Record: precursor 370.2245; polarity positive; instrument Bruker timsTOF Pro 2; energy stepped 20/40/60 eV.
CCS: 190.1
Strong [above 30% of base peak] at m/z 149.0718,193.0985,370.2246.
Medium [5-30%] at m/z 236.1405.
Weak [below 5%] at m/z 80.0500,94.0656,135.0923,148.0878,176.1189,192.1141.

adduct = [M+H]+
formula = C20H27N5O2
smiles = Cc1ccnc(N2CCN(C(=O)c3nn(C)c4c3CC(C)OC4C)CC2)c1
